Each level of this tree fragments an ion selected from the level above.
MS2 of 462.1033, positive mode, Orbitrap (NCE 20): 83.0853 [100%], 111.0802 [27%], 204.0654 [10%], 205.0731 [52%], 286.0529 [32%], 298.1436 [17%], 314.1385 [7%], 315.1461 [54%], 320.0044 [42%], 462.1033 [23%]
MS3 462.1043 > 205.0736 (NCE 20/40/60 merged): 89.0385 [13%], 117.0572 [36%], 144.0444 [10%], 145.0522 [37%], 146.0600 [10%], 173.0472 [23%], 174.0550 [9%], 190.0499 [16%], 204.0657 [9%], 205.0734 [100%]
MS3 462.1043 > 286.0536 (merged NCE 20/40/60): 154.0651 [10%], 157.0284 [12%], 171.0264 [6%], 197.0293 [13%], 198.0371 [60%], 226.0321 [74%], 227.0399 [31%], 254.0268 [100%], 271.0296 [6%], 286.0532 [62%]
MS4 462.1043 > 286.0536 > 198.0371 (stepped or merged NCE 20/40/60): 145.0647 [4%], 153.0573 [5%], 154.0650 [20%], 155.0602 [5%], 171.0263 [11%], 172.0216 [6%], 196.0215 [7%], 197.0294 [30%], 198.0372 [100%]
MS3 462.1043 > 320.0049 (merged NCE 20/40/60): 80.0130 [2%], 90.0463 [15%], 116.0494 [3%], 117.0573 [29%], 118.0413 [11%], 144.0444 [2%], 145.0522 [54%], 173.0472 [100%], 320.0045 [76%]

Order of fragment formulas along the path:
C22H24NO6S2+ -(C11H13O3S2)-> C11H11NO3+
C22H24NO6S2+ -(C8H14O2)-> C14H10NO4S2+
1. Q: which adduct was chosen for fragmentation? [M+H]+
2. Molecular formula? C22H23NO6S2
3. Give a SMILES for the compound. COC(=O)c1c(C)oc2ccc(N(C(=O)C3CCCCC3)S(=O)(=O)c3cccs3)cc12
4. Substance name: methyl 5-[(cyclohexylcarbonyl)(2-thienylsulfonyl)amino]-2-methyl-1-benzofuran-3-carboxylate
